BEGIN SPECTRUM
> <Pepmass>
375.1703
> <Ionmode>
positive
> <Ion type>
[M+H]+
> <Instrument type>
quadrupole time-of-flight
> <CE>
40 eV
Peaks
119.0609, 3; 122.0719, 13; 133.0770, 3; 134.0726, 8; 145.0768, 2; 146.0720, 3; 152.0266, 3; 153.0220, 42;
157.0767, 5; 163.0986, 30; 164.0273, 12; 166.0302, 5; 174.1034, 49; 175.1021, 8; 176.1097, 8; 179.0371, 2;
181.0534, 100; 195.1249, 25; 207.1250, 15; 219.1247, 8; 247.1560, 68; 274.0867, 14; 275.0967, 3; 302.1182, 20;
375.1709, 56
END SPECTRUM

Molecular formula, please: C18H23ClN6O. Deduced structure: Cc1nc(C(=O)N(C)C)nc(N2CCC(Nc3ccc(Cl)cn3)C2)c1C.
